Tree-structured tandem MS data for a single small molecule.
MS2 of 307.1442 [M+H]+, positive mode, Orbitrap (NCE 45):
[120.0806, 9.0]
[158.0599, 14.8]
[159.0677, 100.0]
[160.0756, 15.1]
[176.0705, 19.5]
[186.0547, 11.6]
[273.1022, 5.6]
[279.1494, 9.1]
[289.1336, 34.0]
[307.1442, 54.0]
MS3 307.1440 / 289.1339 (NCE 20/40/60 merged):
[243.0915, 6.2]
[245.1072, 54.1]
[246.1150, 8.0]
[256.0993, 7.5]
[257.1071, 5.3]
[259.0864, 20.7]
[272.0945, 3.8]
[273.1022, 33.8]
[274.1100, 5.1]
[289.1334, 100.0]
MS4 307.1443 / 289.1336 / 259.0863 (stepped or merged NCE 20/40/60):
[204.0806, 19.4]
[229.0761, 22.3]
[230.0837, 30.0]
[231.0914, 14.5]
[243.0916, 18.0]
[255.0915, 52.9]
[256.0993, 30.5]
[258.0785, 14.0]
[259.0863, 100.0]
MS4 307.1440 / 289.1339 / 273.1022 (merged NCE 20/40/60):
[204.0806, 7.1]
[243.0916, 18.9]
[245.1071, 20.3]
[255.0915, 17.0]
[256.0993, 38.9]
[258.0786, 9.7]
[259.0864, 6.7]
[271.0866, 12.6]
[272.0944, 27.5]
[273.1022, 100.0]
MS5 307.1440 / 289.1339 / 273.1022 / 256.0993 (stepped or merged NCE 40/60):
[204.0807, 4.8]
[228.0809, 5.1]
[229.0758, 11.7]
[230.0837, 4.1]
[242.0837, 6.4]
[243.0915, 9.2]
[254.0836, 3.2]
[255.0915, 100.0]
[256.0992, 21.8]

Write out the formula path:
C19H19N2O2+, minus H2O gives C19H17N2O+, minus C2H6 gives C17H11N2O+
C19H19N2O2+, minus H2O gives C19H17N2O+, minus CH4 gives C18H13N2O+, minus HO gives C18H12N2+
{"formula": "C19H18N2O2", "smiles": "c12cc(OC)ccc1nccc2C(=O)Nc1ccccc1CC"}
